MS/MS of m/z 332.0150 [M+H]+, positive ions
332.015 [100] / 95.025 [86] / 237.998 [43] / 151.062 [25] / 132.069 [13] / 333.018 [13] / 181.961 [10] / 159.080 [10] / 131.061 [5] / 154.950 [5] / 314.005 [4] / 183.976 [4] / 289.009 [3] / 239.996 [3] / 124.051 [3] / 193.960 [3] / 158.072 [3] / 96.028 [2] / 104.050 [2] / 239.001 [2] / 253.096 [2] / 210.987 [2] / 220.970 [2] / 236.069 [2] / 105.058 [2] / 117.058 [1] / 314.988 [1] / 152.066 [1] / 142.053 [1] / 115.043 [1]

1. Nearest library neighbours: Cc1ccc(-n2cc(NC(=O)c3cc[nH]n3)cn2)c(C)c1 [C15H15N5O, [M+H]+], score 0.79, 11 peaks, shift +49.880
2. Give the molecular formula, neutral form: C13H10BrN5O
3. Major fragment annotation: 314.005 C13H9BrN5+; 237.998 C9H9BrN3+; 154.950 C6H4Br+; 95.025 C4H3N2O+
4. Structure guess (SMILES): O=C(Nc1cnn(-c2ccccc2Br)c1)c1cc[nH]n1
5. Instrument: Bruker timsTOF Pro 2
6. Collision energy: 20/40/60 eV combined
